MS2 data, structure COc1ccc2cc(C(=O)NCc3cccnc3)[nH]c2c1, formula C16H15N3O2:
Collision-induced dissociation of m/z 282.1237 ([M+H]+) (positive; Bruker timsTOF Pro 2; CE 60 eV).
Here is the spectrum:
Moderate [5-30%]: [80.0501 92.0498 109.0765 130.0292 135.0563 146.0613]
Major [30-100%]: [93.0577 119.0497]
